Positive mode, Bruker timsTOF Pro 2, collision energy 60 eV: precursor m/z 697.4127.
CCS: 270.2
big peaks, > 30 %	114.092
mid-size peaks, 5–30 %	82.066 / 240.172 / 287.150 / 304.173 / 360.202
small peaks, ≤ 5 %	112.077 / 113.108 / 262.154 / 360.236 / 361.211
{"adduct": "[2M+Na]+", "formula": "C16H27N5O3", "fragments": "360.202 C16H27N5NaO3+; 114.092 C6H12NO+; 82.066 C5H8N+", "rdbe": "6", "groups": "amide, methoxy, tertiary amine, piperazine, pyrrolidine", "smiles": "CCc1nc(CN2CCN(C(=O)C3CC(OC)CN3C)CC2)no1"}
